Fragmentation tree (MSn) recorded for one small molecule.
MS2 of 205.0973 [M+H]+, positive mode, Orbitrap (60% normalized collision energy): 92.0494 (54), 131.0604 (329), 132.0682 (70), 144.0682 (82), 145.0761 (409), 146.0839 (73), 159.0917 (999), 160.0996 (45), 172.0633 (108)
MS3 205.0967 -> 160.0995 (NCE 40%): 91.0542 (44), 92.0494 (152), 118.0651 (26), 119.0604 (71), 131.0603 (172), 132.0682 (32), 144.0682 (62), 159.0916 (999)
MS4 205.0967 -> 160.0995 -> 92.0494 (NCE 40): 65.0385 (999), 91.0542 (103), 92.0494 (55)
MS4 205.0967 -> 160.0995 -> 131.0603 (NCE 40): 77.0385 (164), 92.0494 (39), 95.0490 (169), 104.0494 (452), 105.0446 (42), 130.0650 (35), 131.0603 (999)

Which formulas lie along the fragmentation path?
C11H13N2O2+ -(CHO2)-> C10H12N2+ -(C2H5)-> C8H7N2+
Formula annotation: C11H12N2O2. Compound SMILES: CCc1nc2ccccc2n1CC(=O)O.
